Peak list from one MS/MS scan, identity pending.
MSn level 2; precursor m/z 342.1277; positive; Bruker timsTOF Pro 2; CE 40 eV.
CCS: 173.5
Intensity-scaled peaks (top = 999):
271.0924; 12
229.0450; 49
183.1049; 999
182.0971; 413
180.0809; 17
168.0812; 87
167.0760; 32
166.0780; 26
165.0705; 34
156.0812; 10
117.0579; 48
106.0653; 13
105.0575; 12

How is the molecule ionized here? [M+H]+. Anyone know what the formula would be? C18H19N3O2S. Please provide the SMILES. Cc1nc(S(=O)(=O)N(C)c2ccccc2-c2ccccc2)cn1C.
